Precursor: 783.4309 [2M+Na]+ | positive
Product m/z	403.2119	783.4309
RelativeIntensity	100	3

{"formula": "C22H28N4O2", "rdbe": "11", "instrument": "Bruker timsTOF Pro 2", "collision_energy": "20 eV", "ccs": "278.5"}
